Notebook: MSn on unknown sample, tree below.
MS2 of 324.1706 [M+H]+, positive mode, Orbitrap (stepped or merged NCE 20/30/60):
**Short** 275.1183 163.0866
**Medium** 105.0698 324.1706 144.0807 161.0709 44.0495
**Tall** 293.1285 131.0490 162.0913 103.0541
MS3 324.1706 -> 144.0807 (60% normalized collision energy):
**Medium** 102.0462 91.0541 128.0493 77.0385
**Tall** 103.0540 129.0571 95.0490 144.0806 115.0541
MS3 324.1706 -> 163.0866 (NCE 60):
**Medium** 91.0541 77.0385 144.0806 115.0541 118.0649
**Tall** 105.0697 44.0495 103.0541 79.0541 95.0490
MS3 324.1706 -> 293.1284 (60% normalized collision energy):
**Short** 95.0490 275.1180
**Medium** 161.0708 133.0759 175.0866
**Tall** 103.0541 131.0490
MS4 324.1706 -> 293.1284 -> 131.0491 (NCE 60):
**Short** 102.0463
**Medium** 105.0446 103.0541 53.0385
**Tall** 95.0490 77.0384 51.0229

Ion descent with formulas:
C19H22N3O2+ -(C9H12N2O2)-> C10H10N+
C19H22N3O2+ -(C10H11NO)-> C9H11N2O+
C19H22N3O2+ -(CH5N)-> C18H17N2O2+ -(C9H10N2O)-> C9H7O+
formula	C19H21N3O2
smiles	CNCCc1ccccc1C(=O)Nc1ccc2c(c1)CCC(=O)N2
